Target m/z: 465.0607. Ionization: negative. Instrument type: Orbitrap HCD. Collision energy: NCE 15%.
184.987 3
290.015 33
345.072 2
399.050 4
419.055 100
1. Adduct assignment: [M+HCOO]-
2. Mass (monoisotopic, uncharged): 420.0623
3. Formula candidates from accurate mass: C19H15ClF2N4OS (+0.4 ppm), C18H15F2N4O2PS (+0.9 ppm), C13H22ClF5O3S2 (+1.4 ppm), C11H19ClF2N6O3S2 (+2.0 ppm), C13H11F3N6O7 (-3.9 ppm); 152 CHNOPSFCl formulas within 5 ppm
4. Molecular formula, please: C19H15ClF2N4OS
5. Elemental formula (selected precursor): C20H16ClF2N4O3S-
6. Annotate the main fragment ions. 419.055 C19H14ClF2N4OS-
7. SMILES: O=C(CSc1cc(NCc2ccc(Cl)cc2)ncn1)Nc1cc(F)ccc1F
